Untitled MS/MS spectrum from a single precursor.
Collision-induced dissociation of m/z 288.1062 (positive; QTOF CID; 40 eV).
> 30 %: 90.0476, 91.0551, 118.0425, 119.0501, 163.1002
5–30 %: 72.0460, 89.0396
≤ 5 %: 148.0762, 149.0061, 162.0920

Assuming [M+H]+, subtracting the adduct gives 288.1062 - 1.0073 = 287.0989 Da for the neutral.
How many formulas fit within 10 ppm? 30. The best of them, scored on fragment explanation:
C11H12F3N5O -1.6 ppm, 100%
C16H17NO2S +3.2 ppm, 100%
C12H17NO7 -5.5 ppm, 100%
C12H17NO7 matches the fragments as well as C16H17NO2S; still, the formula is C16H17NO2S (+3.2 ppm, RDBE 9).
Annotated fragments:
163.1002 C10H13NO+, loss of C6H5OS
162.0920 C10H12NO+, loss of C6H6OS
119.0501 C8H7O+, loss of C8H11NOS
118.0425 C8H6O+, loss of C8H12NOS
91.0551 C7H7+, loss of C9H11NO2S; benzyl/tropylium
90.0476 C7H6+, loss of C9H12NO2S
89.0396 C7H5+, loss of C9H13NO2S
72.0460 C3H6NO+, loss of C13H12OS
Bond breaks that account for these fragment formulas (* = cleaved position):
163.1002 *Cc1cccc(C(=O)N(C)C)c1
162.0920 *Cc1cccc(C(=O)N(C)C)c1
119.0501 *Cc1cccc(C(*)=O)c1
118.0425 *Cc1cccc(C(*)=O)c1
Assigned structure CN(C)C(=O)c1cccc(CSc2ccc(O)cc2)c1; molecular formula C16H17NO2S.
